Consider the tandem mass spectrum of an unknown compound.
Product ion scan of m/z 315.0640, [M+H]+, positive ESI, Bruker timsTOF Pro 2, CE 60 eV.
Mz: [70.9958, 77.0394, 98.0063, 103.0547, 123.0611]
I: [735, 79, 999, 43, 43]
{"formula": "C13H15FN2O2S2", "smiles": "Cc1cc(S(=O)(=O)N(C)Cc2cscn2)cc(C)c1F"}
